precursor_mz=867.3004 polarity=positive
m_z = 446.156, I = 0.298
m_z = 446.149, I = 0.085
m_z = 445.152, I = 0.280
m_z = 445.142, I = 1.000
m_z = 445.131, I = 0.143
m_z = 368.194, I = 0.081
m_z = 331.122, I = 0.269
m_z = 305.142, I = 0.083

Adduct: [2M+Na]+
Formula: C18H26N6O2S2
Precursor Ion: C36H52N12NaO4S4+
Rdbe: 9
Smiles: Cc1csc(NC(=O)NCC2CCCC(CNC(=O)Nc3nc(C)cs3)C2)n1
Instrument: Bruker timsTOF Pro 2
Collision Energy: 40 eV
Ccs: 290.1
